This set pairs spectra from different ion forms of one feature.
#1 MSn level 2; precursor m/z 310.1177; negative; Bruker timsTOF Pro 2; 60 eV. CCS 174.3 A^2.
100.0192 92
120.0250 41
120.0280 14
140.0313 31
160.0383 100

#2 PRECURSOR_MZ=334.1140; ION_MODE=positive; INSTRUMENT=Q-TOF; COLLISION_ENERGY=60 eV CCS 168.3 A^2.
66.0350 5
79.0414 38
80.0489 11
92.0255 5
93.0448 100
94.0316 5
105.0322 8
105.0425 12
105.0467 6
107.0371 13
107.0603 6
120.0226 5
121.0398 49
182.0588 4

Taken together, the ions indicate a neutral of 311.1250 from 310.1177 as [M-H]-; 311.1248 from 334.1140 as [M+Na]+.
- Candidate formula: C15H16F3N3O
- Annotated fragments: from the [M+Na]+ precursor, 121.0398 C6H5N2O+; 107.0371 C6H5NO+; 93.0448 C5H5N2+; 80.0489 C5H6N+; 79.0414 C5H5N+
- Annotation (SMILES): CN(C)C(=O)c1ccc(CNc2ccc(C(F)(F)F)cc2)[nH]1
- Any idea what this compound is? N,N-dimethyl-5-({[4-(trifluoromethyl)phenyl]amino}methyl)-1H-pyrrole-2-carboxamide
